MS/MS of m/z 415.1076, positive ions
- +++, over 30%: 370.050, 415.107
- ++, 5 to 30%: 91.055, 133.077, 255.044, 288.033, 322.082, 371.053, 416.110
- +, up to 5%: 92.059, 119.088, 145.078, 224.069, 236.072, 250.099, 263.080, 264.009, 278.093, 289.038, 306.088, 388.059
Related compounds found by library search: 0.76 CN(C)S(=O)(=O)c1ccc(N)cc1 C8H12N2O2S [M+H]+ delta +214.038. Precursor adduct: [M+H]+. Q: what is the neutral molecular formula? C19H18N4O5S. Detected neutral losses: C2H7N (dimethylamine or ethylamine) to 370.050. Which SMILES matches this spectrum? CN(C)S(=O)(=O)c1ccc2c(c1)oc(=O)n2Cc1nc(Cc2ccccc2)no1. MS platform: Bruker timsTOF Pro 2. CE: 20 eV. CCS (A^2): 204.9.
